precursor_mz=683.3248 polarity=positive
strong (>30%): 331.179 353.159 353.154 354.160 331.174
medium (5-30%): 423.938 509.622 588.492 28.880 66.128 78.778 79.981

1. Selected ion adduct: [2M+Na]+
2. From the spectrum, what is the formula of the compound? C15H21F3N4O
3. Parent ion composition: C30H42F6N8NaO2+
4. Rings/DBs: 6
5. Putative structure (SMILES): CCC1(C(=O)N(C)Cc2nnc3n2CCCC3C(F)(F)F)CC1
6. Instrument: Bruker timsTOF Pro 2
7. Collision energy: 20/40/60 eV combined
8. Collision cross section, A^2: 233.9
